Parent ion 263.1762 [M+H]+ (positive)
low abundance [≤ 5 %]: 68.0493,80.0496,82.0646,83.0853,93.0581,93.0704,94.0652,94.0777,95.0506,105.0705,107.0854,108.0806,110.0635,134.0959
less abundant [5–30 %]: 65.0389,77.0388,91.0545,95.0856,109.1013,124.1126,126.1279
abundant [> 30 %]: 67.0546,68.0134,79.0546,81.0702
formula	C15H22N2O2
precursor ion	C15H23N2O2+
smiles	CC(C)c1cc(C(=O)N2CC3CCCCC3C2)on1
name	2-[3-(propan-2-yl)-1,2-oxazole-5-carbonyl]-octahydro-1H-isoindole
instrument	Bruker timsTOF Pro 2
collision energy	60 eV
ccs	166.6
